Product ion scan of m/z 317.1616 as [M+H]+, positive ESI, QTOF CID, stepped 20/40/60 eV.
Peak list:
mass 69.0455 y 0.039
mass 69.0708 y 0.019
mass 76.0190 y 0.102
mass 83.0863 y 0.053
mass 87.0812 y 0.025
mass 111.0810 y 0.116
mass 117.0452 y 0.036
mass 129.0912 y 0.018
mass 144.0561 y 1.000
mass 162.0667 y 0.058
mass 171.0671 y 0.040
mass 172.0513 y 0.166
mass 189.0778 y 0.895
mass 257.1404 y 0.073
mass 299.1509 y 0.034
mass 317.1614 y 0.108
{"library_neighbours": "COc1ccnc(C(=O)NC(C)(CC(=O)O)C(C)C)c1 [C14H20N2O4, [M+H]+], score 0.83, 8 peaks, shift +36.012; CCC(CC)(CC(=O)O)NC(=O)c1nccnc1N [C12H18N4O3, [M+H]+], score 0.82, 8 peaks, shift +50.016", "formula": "C16H20N4O3", "groups": "carboxylic acid; amide; pyridine; pyrazole", "smiles": "c1cc(-n2cccn2)cc(C(=O)NC(C)(CC(=O)O)C(C)C)n1"}
